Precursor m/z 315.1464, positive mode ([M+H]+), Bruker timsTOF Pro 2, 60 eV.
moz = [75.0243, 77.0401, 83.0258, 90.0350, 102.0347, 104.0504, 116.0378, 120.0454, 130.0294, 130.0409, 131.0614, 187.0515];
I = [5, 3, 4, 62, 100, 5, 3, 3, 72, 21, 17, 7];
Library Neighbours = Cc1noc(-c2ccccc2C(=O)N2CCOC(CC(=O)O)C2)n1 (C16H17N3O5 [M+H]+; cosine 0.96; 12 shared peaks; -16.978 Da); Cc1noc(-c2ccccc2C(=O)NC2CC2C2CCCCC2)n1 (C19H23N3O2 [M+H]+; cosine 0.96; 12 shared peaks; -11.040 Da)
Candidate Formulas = C16H18N4O3 (+3.9 ppm), C14H15FN8 (-4.0 ppm), C15H22O7 (+8.2 ppm); 40 CHNOPSFCl formulas within 10 ppm
Formula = C16H18N4O3
Diagnostic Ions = 77.0401 = phenyl
Smiles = Cc1noc(-c2ccccc2C(=O)NC2CCCCNC2=O)n1
Name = 2-(3-methyl-1,2,4-oxadiazol-5-yl)-N-(2-oxoazepan-3-yl)benzamide
